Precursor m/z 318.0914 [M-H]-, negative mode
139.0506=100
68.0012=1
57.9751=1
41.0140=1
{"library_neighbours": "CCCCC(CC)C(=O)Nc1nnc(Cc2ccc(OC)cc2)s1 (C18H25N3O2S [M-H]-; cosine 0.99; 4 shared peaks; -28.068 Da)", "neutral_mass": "319.0991", "candidate_formulas": "C15H17N3O3S (-1.2 ppm), C16H10FN7 (+1.6 ppm), C15H20ClF2NS (+4.3 ppm); 31 CHNOPSFCl formulas within 5 ppm", "formula": "C15H17N3O3S", "groups": "amide, methoxy, benzene ring", "smiles": "COc1ccc(Cc2nnc(NC(=O)C3CCCO3)s2)cc1", "instrument": "Orbitrap ID-X", "collision_energy": "NCE 60"}
